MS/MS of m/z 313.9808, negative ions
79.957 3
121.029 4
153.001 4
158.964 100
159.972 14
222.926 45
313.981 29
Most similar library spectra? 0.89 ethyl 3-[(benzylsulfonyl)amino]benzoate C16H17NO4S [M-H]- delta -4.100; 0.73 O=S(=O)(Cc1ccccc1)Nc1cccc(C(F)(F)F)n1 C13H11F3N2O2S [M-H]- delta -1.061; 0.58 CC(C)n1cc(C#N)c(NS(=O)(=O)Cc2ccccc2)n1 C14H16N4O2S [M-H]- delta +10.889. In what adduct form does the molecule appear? [M-H]-. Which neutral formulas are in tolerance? C8H10FNO7S2 (-0.6 ppm), C13H11Cl2NO2S (-2.2 ppm), C9H3F2N5O4S (+2.2 ppm), C11H9NO6S2 (+3.0 ppm), C7H5F3N3O6P (+4.0 ppm); 35 CHNOPSFCl formulas within 5 ppm. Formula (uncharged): C13H11Cl2NO2S. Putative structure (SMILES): O=S(=O)(Cc1ccccc1)Nc1ccc(Cl)cc1Cl. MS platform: Orbitrap ID-X. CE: NCE 30.
